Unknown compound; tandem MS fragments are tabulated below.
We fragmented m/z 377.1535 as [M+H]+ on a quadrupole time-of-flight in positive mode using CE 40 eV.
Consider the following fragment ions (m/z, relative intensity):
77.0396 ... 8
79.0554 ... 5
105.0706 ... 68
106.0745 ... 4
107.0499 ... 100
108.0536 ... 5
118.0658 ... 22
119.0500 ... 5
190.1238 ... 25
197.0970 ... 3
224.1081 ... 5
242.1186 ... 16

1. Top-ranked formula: C19H24N2O4S
2. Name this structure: 3-{[({2-[(morpholine-4-sulfonyl)methyl]phenyl}methyl)amino]methyl}phenol
3. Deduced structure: O=S(=O)(Cc1ccccc1CNCc1cccc(O)c1)N1CCOCC1
